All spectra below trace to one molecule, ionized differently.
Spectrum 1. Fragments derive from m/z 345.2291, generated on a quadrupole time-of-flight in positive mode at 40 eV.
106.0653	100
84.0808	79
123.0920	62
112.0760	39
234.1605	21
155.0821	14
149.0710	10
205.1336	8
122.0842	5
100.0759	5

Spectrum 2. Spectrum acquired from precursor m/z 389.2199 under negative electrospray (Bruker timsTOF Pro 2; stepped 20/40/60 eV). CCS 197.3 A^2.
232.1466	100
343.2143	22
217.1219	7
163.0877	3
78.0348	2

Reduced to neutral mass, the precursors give 344.2218 from 345.2291 as [M+H]+; 344.2217 from 389.2199 as [M+HCOO]-.
{"formula": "C19H28N4O2", "fragments": "from the [M+H]+ precursor, 234.1605 C13H20N3O+; 123.0920 C7H11N2+; 112.0760 C6H10NO+; 106.0653 C7H8N+; 84.0808 C5H10N+", "smiles": "CC(NC(=O)C1CCCN(C(=O)NC2CCCC2)C1)c1ccncc1"}
